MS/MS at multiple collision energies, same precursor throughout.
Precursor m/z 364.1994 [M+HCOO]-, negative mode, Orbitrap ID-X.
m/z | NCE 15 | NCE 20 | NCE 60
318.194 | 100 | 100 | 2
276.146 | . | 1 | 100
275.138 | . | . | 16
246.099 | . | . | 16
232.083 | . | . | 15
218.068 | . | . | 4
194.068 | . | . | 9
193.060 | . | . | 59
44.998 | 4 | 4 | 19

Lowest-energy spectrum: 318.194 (C16H24N5O2-) on top. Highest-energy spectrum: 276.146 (C13H18N5O2-) on top.
Question: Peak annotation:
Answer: 318.194 C16H24N5O2-; 276.146 C13H18N5O2-; 246.099 C11H12N5O2-; 232.083 C10H10N5O2-; 193.060 C7H7N5O2-
Question: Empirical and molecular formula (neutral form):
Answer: C16H25N5O2
Question: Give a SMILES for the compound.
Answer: n1(C(C)C)c(NC2CCCCC2)nc2c1c(=O)n(C)c(=O)n2C
